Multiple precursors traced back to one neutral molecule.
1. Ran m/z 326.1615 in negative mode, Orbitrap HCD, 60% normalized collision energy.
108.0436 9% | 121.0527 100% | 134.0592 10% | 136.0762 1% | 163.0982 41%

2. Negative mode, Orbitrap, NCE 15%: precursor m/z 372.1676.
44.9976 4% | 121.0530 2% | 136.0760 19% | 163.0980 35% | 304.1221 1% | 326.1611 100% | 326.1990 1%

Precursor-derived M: 327.1688 from 326.1615 as [M-H]-, 327.1694 from 372.1676 as [M+HCOO]-.
Elemental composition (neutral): C17H21N5O2
Main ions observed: from the [M-H]- precursor, 163.0982 C8H11N4-, 134.0592 C6H6N4-, 108.0436 C4H4N4-
Structure, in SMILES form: COc1ccc(C)cc1NC(=O)Nc1cnc(N2CCCC2)nc1
